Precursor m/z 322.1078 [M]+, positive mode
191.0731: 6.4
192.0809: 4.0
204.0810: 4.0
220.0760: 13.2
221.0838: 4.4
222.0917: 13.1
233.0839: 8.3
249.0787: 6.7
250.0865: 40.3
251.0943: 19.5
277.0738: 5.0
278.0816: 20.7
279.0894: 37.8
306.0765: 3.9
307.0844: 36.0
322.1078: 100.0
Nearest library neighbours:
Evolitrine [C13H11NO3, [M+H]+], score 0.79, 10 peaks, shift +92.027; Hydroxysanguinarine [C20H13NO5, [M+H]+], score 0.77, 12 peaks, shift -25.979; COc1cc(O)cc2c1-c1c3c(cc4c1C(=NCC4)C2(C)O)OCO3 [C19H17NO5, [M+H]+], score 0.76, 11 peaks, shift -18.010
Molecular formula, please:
C19H16NO4+
Ion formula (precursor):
C19H16NO4+
Molecule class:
Alkaloids and derivatives > Protoberberine alkaloids and derivatives
NP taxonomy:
Alkaloids / Tyrosine alkaloids / Protoberberine alkaloids
SMILES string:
COc1cc2c(cc1O)CC[n+]1cc3c4c(ccc3cc1-2)OCO4
Proposed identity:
Groenlandicine
Family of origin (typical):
Ranunculaceae
Instrument:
Orbitrap ID-X, MSn scans merged into one pseudo-MS2
CE:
merged NCE 20/40/60
